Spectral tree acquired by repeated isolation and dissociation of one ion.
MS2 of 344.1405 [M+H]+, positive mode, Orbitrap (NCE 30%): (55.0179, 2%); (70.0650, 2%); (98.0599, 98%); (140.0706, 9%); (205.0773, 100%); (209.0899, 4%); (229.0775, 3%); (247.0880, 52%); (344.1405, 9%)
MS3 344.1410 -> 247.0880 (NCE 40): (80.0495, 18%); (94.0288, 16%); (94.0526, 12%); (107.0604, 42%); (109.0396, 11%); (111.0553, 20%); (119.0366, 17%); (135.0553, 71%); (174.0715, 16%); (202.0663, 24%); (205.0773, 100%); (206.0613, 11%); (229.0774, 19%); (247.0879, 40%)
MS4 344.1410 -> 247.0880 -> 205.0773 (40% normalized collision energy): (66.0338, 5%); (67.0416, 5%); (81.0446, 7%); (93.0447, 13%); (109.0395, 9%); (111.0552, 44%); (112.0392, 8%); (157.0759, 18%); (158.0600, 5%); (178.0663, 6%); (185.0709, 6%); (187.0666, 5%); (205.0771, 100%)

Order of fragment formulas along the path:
C18H19FN3O3+ -(C5H7NO)-> C13H12FN2O2+ -(C2H2O)-> C11H10FN2O+
So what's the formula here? C18H18FN3O3
Canonical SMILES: O=C(CC1CCCC(=O)N1)Nc1ccc(Oc2ccccc2F)nc1
